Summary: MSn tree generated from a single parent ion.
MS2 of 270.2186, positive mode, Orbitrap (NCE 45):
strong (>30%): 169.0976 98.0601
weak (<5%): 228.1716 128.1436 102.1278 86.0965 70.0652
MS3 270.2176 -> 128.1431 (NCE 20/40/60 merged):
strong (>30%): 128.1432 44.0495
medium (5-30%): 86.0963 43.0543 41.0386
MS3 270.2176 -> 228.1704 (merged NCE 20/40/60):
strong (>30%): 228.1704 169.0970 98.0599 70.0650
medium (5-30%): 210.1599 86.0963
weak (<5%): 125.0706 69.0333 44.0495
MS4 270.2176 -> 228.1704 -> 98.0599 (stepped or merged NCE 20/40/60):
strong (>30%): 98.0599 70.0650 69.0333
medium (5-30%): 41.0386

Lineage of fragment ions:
C14H28N3O2+ -(C6H10N2O2)-> C8H18N+
C14H28N3O2+ -(C3H6)-> C11H22N3O2+ -(C6H14N2O)-> C5H8NO+
{"adduct": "[M+H]+", "formula": "C14H27N3O2", "name": "pramiracetam", "smiles": "CC(C)N(CCNC(=O)CN1CCCC1=O)C(C)C"}
